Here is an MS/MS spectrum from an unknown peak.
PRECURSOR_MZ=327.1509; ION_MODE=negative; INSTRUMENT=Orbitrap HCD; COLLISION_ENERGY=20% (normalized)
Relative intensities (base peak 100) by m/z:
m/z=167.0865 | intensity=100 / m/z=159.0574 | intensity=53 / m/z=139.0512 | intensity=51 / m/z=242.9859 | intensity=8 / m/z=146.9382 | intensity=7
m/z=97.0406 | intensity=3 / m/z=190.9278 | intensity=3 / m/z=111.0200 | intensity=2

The [M-H]- assignment implies a neutral mass of 327.1509 + 1.0073 = 328.1582 Da.
Mass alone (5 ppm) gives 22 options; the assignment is C19H21FN2O2, error -1.6 ppm, RDBE 10.
Here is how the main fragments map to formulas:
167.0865 C13H11-, loss of C6H9FN2O2
159.0574 C6H8FN2O2-, loss of C13H12
139.0512 C6H7N2O2-, loss of C13H13F
97.0406 C4H5N2O-, loss of C15H15FO
Substructure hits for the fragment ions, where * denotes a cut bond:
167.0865 *C(c1ccccc1)c1ccccc1
159.0574 *C(=O)NC(C)C(=O)NCCF
139.0512 *CCNC(=O)C(C)NC(*)=O
97.0406 *CNC(=O)C(C)N*
Verdict: c1cccc(C(C(=O)NC(C)C(=O)NCCF)c2ccccc2)c1 (formula C19H21FN2O2).
